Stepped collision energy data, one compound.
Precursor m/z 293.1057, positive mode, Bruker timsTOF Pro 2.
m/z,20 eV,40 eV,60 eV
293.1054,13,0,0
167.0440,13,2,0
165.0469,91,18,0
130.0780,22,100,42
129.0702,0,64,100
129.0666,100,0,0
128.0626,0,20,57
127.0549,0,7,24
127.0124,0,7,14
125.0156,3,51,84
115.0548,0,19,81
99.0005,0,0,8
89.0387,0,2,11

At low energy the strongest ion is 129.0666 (C5H9N2O2+), but at high energy 129.0702 (C10H9+) outgrows it.
Determine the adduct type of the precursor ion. [M+H]+
Determine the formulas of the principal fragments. 165.0469 C10H10Cl+, 130.0780 C10H10+, 129.0702 C10H9+, 129.0666 C5H9N2O2+, 128.0626 C10H8+, 127.0549 C10H7+, 125.0156 C7H6Cl+, 115.0548 C9H7+
Molecular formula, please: C15H17ClN2O2
Any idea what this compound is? (5S)-1,5-dimethyl-3-[(1r,3r)-3-(4-chlorophenyl)cyclobutyl]imidazolidine-2,4-dione
Compound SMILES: CC1C(=O)N(C2CC(c3ccc(Cl)cc3)C2)C(=O)N1C
